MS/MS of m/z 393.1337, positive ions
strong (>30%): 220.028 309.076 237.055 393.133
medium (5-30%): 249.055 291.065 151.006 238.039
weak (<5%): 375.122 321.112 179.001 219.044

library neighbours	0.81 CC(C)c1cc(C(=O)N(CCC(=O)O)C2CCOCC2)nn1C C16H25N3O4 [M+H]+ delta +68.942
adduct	[M+H]+
formula	C18H21ClN4O4
rdbe	10
smiles	c1(-n2nc(C(=O)N(CCC(=O)O)C3CCOCC3)nc2C)ccccc1Cl
name	3-{1-[1-(2-chlorophenyl)-5-methyl-1H-1,2,4-triazol-3-yl]-N-(oxan-4-yl)formamido}propanoic acid
instrument	Bruker timsTOF Pro 2
collision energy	stepped 20/40/60 eV
ccs	191.3
